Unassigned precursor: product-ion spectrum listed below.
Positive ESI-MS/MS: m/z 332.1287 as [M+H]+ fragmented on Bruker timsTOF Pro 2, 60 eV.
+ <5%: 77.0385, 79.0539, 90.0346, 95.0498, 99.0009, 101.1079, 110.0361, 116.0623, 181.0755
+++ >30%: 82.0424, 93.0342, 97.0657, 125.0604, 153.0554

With [M+H]+ as the ion type, we get M = 332.1287 - 1.0073 = 331.1214.
The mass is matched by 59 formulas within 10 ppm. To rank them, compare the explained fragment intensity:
C14H17N7OS -0.3 ppm, 100%
C11H15F2N7O3 +3.0 ppm, 100%
C16H18ClN5O +4.3 ppm, 100%
C13H21N3O5S +3.7 ppm, 99%
Fragment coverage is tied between C13H21N3O5S and C14H17N7OS; the assignment is C13H21N3O5S (+3.7 ppm, RDBE 5).
Key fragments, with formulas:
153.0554 C8H9O3+, loss of C5H13N3O2S
125.0604 C7H9O2+, loss of C6H13N3O3S
97.0657 C6H9O+, loss of C7H13N3O4S
95.0498 C6H7O+, loss of C7H15N3O4S
93.0342 C6H5O+, loss of C7H17N3O4S
The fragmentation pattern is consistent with S(N)(=O)(=O)N1CCCN(Cc2cc(C)c(C(=O)OC)o2)CC1, formula C13H21N3O5S.
Remember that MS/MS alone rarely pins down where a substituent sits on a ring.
